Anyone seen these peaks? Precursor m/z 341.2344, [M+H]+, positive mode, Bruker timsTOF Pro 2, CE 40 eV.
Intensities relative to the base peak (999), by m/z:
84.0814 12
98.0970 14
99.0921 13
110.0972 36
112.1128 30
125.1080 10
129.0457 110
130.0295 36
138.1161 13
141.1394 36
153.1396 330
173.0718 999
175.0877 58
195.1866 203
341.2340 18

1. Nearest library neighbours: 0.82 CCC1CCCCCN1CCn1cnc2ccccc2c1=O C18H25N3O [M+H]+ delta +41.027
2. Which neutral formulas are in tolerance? C17H29FN4O2 (-1.0 ppm), C12H30ClFN8 (+1.5 ppm), C20H28N4O (+2.4 ppm), C15H28F4N4 (+6.2 ppm); 20 CHNOPSFCl formulas within 10 ppm
3. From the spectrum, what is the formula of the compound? C20H28N4O
4. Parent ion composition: C20H29N4O+
5. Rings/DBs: 9
6. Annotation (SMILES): CC1CN(CCn2cnc3ccccc3c2=O)CCN(C2CCC2)C1
